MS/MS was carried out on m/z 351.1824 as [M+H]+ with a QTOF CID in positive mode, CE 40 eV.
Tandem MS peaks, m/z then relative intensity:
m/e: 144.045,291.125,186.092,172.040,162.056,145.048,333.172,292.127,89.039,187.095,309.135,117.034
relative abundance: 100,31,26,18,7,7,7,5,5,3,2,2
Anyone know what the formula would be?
C20H22N4O2
Annotation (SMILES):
CCCOc1nc(C(=O)Nc2cc3n(n2)CCCC3)cc2ccccc12
